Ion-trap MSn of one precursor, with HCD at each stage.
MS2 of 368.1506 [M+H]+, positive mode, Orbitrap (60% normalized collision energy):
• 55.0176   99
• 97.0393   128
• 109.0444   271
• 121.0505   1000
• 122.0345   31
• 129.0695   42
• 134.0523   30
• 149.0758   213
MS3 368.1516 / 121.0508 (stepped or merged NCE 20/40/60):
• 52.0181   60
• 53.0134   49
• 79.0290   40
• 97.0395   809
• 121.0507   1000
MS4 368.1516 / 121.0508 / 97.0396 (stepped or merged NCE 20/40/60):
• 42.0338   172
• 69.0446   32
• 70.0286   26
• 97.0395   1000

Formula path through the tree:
C19H19FN5O2+, minus C14H14FNO2 gives C5H5N4+
1. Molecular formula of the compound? C19H18FN5O2
2. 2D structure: O=C(CCc1nc(-c2ncccn2)no1)N1CCCC1c1cccc(F)c1
